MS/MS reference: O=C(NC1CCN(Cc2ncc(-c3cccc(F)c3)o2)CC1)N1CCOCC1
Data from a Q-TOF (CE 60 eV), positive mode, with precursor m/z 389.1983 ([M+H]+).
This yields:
# intense
114.055, 121.045, 139.087
# moderate
70.029, 88.076, 101.039, 123.024, 176.051, 183.114
# faint
70.065, 96.045, 96.081
Collision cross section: 197.0
